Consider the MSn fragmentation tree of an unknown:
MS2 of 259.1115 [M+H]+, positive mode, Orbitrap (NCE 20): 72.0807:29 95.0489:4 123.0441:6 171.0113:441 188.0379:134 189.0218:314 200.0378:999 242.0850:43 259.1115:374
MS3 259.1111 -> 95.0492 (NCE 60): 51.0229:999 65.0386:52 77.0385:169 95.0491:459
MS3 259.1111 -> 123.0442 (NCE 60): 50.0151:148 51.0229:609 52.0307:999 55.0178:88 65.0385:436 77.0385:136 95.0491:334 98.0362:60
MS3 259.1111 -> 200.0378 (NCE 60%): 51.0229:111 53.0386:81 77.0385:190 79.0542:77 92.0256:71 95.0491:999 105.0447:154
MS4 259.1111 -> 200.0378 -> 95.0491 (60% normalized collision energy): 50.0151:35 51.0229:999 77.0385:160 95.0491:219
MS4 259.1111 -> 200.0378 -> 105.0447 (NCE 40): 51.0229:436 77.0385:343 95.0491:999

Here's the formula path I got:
C11H19N2O3S+ -(C5H12N2O2S)-> C6H7O+
C11H19N2O3S+ -(C3H9N)-> C8H10NO3S+ -(C2H3NO2S)-> C6H7O+
FORMULA: C11H18N2O3S
SMILES: COc1ccccc1S(=O)(=O)NCCC(C)N
